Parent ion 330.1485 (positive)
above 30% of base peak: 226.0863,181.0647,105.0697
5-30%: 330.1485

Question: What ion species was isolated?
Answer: [M+H]+
Question: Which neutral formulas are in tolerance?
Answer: C22H19NO2 (-1.1 ppm), C13H21FN5O2P (-1.4 ppm), C12H28NO5PS (-4.1 ppm), C11H21F2N3O6 (+4.2 ppm), C10H22F2N5O3P (-4.9 ppm); 24 CHNOPSFCl formulas within 5 ppm
Question: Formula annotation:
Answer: C22H19NO2
Question: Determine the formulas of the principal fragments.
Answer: 226.0863 C14H12NO2+; 181.0647 C13H9O+; 105.0697 C8H9+
Question: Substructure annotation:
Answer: amide; benzene ring
Question: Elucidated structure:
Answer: CC(NC(=O)C1c2ccccc2Oc2ccccc21)c1ccccc1
Question: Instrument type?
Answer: Orbitrap ID-X
Question: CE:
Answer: NCE 20
